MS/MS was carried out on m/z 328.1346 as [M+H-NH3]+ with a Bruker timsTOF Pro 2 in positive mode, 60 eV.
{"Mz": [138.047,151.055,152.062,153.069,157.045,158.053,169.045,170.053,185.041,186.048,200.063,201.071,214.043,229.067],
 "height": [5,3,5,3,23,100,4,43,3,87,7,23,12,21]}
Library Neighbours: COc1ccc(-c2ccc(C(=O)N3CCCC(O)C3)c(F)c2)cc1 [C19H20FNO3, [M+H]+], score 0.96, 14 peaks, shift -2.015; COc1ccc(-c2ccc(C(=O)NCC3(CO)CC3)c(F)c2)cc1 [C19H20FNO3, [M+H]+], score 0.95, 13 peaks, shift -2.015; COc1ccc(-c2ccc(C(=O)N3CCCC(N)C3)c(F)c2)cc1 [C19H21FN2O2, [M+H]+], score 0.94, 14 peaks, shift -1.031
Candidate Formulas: C13H29ClN2O4S (+0.6 ppm), C19H21FN2O3 (+0.7 ppm), C11H28N4O4S2 (-3.8 ppm); 62 CHNOPSFCl formulas within 10 ppm
Formula: C19H21FN2O3
Fragments: 229.067 C14H10FO2+, 214.043 C13H7FO2+, 201.071 C13H10FO+, 200.063 C13H9FO+, 186.048 C12H7FO+, 170.053 C12H7F+, 158.053 C11H7F+, 157.045 C11H6F+
Groups: amide, methoxy, benzene ring, aryl fluoride
Smiles: COc1ccc(-c2ccc(C(=O)NCC(C)(C)C(N)=O)c(F)c2)cc1
Name: 3-({3-fluoro-4'-methoxy-[1,1'-biphenyl]-4-yl}formamido)-2,2-dimethylpropanamide
